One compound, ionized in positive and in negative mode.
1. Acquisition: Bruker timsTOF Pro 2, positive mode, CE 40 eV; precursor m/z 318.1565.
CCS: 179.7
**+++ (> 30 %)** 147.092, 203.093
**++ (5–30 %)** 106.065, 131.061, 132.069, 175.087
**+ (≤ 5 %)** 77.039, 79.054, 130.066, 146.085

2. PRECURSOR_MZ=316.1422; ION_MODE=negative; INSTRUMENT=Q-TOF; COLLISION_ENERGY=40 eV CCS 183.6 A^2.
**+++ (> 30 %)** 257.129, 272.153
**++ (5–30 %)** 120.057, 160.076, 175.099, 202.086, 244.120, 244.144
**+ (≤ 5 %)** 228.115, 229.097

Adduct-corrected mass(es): 317.1492 from 318.1565 as [M+H]+; 317.1495 from 316.1422 as [M-H]-.
{"formula": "C15H19N5O3", "fragments": "from the [M+H]+ precursor, 203.093 C10H11N4O+", "smiles": "Cc1nn(C)c(C)c1-c1cc(C(=O)N2CCCC2C(=O)O)[nH]n1"}
